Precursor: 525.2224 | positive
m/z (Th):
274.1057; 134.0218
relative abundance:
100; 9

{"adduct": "[2M+Na]+", "neutral_mass": "251.1158", "formula": "C13H17NO4", "fragments": "274.1057 C13H17NNaO4+, 134.0218 C5H5NNaO2+", "smiles": "O=C(O)CC1(NC(=O)c2ccco2)CCCCC1", "name": "2-[1-(furan-2-amido)cyclohexyl]acetic acid", "instrument": "Bruker timsTOF Pro 2", "collision_energy": "20/40/60 eV combined", "ccs": "226.4"}
